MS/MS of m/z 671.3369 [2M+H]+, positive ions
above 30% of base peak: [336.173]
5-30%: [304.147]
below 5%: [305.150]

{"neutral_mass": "335.1634", "formula": "C20H21N3O2", "rdbe": "12", "smiles": "COCc1cccc(CNC(=O)c2ccc(-n3nccc3C)cc2)c1", "instrument": "Bruker timsTOF Pro 2", "collision_energy": "20 eV", "ccs": "247.5"}
